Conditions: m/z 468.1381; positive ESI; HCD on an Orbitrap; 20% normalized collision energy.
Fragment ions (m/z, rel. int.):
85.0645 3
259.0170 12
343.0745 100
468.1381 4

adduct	[M+H]+
formula	C24H22FN3O4S
fragments	343.0745 C17H15N2O4S+; 259.0170 C12H7N2O3S+
rdbe	15
smiles	O=C(CSc1nc2c(oc3ccccc32)c(=O)n1CC1CCCO1)NCc1ccc(F)cc1
